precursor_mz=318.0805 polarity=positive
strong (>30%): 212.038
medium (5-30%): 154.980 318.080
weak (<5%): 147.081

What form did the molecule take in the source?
[M+H]+
Mass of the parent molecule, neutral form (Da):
317.0722
Predicted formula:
C16H15NO4S
Fragment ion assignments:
212.038 C9H10NO3S+; 154.980 C6H3O3S+
From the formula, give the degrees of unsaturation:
10
Give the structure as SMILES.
CC1COc2ccccc2CN1C(=O)c1ccc(C(=O)O)s1
MS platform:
Bruker timsTOF Pro 2
Which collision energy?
20 eV
Collision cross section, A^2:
170.9
